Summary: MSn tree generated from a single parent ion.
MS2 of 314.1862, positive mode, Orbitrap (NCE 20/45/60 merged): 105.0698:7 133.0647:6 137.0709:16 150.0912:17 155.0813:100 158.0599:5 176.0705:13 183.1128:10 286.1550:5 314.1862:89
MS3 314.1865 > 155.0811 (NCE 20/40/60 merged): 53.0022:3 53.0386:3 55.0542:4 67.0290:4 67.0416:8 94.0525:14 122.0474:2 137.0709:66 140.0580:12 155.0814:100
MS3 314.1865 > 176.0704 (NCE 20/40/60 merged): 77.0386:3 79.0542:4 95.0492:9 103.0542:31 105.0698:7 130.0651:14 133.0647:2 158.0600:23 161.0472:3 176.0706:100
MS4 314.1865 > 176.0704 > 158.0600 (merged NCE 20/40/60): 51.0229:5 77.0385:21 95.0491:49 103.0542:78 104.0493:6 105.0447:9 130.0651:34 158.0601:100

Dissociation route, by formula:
C18H24N3O2+ -(C8H14N2)-> C10H10NO2+ -(H2O)-> C10H8NO+
ADDUCT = [M+H]+
FORMULA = C18H23N3O2
SMILES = C(C)n1nc(C(C)C)cc1C(=O)N1CCc2ccc(O)cc2C1
